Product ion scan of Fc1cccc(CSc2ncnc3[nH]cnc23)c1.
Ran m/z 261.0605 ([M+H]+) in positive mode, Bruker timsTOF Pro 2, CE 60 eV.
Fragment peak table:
83.030;55 89.039;6(C7H5+) 109.045;100(C7H6F+)
CCS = 158.5
